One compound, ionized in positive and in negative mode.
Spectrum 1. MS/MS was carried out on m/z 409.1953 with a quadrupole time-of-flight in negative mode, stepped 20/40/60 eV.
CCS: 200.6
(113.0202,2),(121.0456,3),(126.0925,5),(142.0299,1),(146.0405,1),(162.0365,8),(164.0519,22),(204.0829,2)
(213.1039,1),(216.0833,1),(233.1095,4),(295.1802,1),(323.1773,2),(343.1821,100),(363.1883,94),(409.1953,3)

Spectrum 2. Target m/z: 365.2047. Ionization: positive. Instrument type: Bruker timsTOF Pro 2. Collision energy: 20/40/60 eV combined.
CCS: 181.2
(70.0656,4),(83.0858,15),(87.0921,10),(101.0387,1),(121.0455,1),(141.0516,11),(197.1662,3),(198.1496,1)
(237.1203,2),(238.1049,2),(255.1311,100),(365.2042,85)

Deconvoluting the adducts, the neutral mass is 364.1971 from 409.1953 as [M+HCOO]-; 364.1974 from 365.2047 as [M+H]+.
FORMULA	C20H26F2N2O2
FRAGMENTS	from the [M+H]+ precursor, 255.1311 C13H17F2N2O+, 141.0516 C8H7F2+, 87.0921 C4H11N2+, 83.0858 C6H11+, 70.0656 C4H8N+
SMILES	O=C(CCc1cccc(F)c1F)NC1CCN(C(=O)C2CCCCC2)C1
